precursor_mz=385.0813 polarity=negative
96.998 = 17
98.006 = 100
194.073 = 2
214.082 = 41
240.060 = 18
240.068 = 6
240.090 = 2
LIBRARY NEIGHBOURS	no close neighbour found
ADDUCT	[M+HCOO]-
CANDIDATE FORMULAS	C14H17FN4OS2 (+0.9 ppm), C8H15Cl2FN10 (-3.3 ppm), C16H15F3N2OS (-7.7 ppm), C10H13N8O4P (+9.9 ppm); 99 CHNOPSFCl formulas within 10 ppm
FORMULA	C14H17FN4OS2
PRECURSOR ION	C15H18FN4O3S2-
FRAGMENTS	214.082 C9H13FN3S-; 98.006 C4H4NS-
NAME	3-{[(2S,4S)-4-fluoro-1-[(1,3-thiazol-2-yl)methyl]pyrrolidin-2-yl]methyl}-1-(thiophen-3-yl)urea
SMILES	O=C(NCC1CC(F)CN1Cc1nccs1)Nc1ccsc1
INSTRUMENT	Bruker timsTOF Pro 2
COLLISION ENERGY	40 eV
CCS	189.0
